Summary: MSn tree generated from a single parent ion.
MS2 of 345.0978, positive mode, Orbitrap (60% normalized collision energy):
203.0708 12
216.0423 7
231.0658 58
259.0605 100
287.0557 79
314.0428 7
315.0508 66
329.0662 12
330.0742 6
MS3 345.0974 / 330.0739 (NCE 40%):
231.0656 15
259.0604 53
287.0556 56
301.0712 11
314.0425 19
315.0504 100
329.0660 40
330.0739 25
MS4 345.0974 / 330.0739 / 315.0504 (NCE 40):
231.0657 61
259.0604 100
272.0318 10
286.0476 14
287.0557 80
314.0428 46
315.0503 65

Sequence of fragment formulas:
C18H17O7+, minus CH3 gives C17H14O7+, minus CH3 gives C16H11O7+
Q: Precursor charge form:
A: [M+H]+
Q: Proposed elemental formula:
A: C18H16O7
Q: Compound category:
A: O-methylated flavonoids
Q: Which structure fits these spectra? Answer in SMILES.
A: COc1cc(O)c2c(=O)c(OC)c(-c3ccc(O)c(OC)c3)oc2c1
Q: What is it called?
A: Pachypodol
Q: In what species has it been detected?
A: Pogostemon cablin, Physalis coztomatl, Melicope viticina, Melicope semecarpifolia, among others
